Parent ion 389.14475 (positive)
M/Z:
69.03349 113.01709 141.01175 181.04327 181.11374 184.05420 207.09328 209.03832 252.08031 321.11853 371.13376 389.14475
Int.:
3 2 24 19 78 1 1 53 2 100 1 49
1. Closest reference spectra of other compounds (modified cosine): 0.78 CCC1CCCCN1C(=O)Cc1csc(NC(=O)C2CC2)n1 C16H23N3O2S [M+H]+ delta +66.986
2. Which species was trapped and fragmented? [M+H]+
3. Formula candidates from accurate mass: C14H24F4N4S2 (-1.0 ppm), C13H27Cl2FN6S (-1.1 ppm), C19H21FN4O2S (+1.4 ppm); 62 CHNOPSFCl formulas within 5 ppm
4. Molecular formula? C19H21FN4O2S
5. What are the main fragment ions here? 321.11853 C15H18FN4OS+; 181.11374 C10H14FN2+; 181.04327 C8H9N2OS+; 141.01175 C5H5N2OS+
6. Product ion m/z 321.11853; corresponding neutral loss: C4H4O
7. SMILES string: N1(C(=O)Cc2csc(NC(=O)C3CC3)n2)CCN(c2ccc(F)cc2)CC1
8. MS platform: Orbitrap ID-X
9. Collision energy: NCE 30%
